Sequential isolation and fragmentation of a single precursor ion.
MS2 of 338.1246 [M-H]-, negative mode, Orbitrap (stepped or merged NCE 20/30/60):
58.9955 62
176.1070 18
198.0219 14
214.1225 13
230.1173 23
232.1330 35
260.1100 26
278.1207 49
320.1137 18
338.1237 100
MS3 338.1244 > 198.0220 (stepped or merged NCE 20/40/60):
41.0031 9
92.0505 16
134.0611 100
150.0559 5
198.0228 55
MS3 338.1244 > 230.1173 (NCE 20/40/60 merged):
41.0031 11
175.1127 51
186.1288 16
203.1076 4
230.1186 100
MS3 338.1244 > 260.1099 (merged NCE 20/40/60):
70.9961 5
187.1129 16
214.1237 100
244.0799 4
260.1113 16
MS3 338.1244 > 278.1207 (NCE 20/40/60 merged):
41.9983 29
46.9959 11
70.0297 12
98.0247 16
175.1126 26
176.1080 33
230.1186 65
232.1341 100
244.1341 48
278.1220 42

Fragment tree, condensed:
C17H24NO2S2- -(C3H8S2)-> C14H16NO2-
C17H24NO2S2- -(C2H6OS)-> C15H18NOS-
C17H24NO2S2- -(C2H4S)-> C15H20NO2S-
Which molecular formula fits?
C17H25NO2S2
Connectivity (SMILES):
CC(C)(C)c1ccc(C(=O)NCC2(O)CSCCSC2)cc1
